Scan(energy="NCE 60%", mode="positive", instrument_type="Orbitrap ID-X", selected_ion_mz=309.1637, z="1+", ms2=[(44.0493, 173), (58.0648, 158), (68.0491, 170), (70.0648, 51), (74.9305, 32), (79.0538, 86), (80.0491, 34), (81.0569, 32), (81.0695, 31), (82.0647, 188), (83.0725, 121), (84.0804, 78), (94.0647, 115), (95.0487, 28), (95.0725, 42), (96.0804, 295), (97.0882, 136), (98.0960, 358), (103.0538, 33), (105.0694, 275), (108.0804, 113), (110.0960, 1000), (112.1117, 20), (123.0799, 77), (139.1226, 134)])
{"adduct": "[M+H]+", "candidate_formulas": "C9H24N8S2 (-0.4 ppm), C16H24N2O2S (+1.9 ppm), C15H26ClFO3 (+3.2 ppm), C13H23ClF2N4 (-4.9 ppm); 15 CHNOPSFCl formulas within 5 ppm", "formula": "C16H24N2O2S", "fragments": "110.0960 C7H12N+; 98.0960 C6H12N+; 96.0804 C6H10N+", "smiles": "Cc1ccc(S(=O)(=O)N2CC3CCN(C)CC3C2)c(C)c1"}
